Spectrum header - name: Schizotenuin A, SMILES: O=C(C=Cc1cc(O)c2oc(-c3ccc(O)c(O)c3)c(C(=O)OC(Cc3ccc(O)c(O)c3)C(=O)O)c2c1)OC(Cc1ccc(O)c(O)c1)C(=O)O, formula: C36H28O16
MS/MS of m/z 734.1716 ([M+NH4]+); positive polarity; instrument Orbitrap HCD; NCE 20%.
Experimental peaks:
strong (>30%): 321.039
medium (5-30%): 339.050
weak (<5%): 519.093 181.050
